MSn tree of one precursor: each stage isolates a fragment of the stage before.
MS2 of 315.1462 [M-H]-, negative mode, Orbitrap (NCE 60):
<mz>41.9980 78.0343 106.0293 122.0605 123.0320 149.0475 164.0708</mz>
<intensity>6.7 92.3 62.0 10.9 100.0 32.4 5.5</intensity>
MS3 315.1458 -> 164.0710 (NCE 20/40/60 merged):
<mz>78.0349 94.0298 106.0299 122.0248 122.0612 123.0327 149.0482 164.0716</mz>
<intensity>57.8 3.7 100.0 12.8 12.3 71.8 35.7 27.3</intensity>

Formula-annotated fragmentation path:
C16H19N4O3- -(C7H9N3O)-> C9H10NO2-
Question: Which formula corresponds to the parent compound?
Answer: C16H20N4O3
Question: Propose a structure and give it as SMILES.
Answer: CCc1nn(C)cc1NC(=O)Nc1ccc2c(c1)OC(C)(C)O2
Question: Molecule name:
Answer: 1-(2,2-dimethyl-1,3-dioxaindan-5-yl)-3-(3-ethyl-1-methyl-1H-pyrazol-4-yl)urea
